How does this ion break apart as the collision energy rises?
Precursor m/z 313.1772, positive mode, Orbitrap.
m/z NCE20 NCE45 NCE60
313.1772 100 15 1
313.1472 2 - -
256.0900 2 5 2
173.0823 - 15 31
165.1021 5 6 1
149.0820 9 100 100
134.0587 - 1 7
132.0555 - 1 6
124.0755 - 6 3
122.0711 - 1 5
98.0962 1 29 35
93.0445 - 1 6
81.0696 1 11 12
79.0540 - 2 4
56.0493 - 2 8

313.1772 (C16H21N6O+) dominates at low energy and 149.0820 (C7H9N4+) at high energy.
Q: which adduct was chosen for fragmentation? [M+H]+. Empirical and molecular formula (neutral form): C16H20N6O. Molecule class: Piperidines / N-acylpiperidines. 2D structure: c1nc(N(C)C2CN(C(=O)CC#N)CCC2C)c2cc[nH]c2n1. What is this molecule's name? Tofacitinib.
